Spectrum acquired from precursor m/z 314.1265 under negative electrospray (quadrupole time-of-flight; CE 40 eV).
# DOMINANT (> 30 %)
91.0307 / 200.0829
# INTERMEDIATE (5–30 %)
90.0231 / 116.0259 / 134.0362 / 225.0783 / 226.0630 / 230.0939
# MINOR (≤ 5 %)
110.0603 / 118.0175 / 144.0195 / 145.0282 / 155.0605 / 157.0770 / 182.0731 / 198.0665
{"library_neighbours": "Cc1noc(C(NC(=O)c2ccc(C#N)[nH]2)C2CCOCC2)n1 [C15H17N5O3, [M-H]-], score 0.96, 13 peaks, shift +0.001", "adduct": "[M-H]-", "formula": "C15H17N5O3", "rdbe": "10", "name": "4-cyano-N-[(3-methyl-1,2,4-oxadiazol-5-yl)(oxan-4-yl)methyl]-1H-pyrrole-2-carboxamide", "smiles": "Cc1noc(C(NC(=O)c2cc(C#N)c[nH]2)C2CCOCC2)n1"}
